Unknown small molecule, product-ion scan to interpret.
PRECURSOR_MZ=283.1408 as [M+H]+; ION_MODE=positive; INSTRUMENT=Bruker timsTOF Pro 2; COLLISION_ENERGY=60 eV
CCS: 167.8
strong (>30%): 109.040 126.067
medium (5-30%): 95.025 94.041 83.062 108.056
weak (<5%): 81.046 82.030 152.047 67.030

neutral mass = 282.1328
precursor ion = C12H19N4O4+
fragments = 126.067 C5H8N3O+, 109.040 C5H5N2O+, 108.056 C5H6N3+, 95.025 C4H3N2O+, 94.041 C4H4N3+, 83.062 C4H7N2+, 82.030 C4H4NO+, 81.046 C4H5N2+
formula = C12H18N4O4
rdbe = 6
groups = alcohol, methoxy, urea, pyrimidine
smiles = N(C(=O)NCC1(O)CCOCC1)c1ccnc(OC)n1
